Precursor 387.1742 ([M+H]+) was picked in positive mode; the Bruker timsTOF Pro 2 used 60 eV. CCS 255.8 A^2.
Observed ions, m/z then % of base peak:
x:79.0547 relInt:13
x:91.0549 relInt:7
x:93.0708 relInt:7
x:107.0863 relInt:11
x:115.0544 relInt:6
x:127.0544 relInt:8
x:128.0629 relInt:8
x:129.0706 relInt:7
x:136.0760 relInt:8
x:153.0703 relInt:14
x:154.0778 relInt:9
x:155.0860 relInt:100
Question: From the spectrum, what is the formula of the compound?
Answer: C21H26N2O3S
Question: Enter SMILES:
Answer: Cc1ccc(CNC(=O)N2CCCC3(CCS(=O)(=O)C3)C2)c2ccccc12
